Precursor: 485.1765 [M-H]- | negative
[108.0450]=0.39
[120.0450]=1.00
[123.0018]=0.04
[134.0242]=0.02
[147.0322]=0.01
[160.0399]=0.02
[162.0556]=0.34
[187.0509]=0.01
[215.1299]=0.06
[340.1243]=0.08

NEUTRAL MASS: 486.1838
FORMULA: C26H26N6O2S
GROUPS: amide; tertiary amine; aniline nitrogen; benzene ring; piperazine; thiophene; pyrimidine
NAME: Olmutinib
SMILES: C=CC(=O)Nc1cccc(Oc2nc(Nc3ccc(N4CCN(C)CC4)cc3)nc3ccsc23)c1
INSTRUMENT: Orbitrap ID-X
COLLISION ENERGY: 60% (normalized)
